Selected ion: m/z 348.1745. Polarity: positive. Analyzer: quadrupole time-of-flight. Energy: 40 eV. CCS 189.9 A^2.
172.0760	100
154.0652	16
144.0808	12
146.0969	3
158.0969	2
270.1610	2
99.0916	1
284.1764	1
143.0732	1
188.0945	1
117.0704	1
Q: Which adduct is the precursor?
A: [M+H]+
Q: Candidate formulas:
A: C14H28ClF2NO4 (-0.8 ppm), C18H25N3O2S (+1.4 ppm), C13H25F4N3OS (+5.1 ppm); 51 CHNOPSFCl formulas within 10 ppm
Q: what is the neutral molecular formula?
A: C18H25N3O2S
Q: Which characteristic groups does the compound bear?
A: amide; tertiary amine; benzene ring; indole; piperazine
Q: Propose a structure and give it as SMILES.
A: CCn1c(C(=O)N2CCN(CCS(C)=O)CC2)cc2ccccc21
